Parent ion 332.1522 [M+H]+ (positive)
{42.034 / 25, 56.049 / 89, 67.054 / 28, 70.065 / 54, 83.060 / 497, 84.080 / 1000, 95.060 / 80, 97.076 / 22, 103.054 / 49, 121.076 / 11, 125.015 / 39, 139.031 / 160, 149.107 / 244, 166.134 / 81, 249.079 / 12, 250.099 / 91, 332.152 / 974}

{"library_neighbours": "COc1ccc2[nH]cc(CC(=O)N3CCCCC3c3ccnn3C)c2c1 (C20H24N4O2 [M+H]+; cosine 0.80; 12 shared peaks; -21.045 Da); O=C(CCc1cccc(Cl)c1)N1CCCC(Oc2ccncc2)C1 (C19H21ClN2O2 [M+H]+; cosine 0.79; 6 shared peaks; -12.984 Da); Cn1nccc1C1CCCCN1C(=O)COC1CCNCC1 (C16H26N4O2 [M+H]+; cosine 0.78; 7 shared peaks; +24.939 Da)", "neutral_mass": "331.1451", "candidate_formulas": "C18H22ClN3O (-0.7 ppm), C11H21F4N5S (-1.4 ppm), C16H26FNOS2 (+2.8 ppm); 19 CHNOPSFCl formulas within 5 ppm", "formula": "C18H22ClN3O", "fragments": "149.107 C9H13N2+, 84.080 C5H10N+, 83.060 C4H7N2+", "smiles": "Cn1nccc1C1CCCCN1C(=O)CCc1cccc(Cl)c1", "instrument": "Orbitrap ID-X", "collision_energy": "merged NCE 20/45/60"}
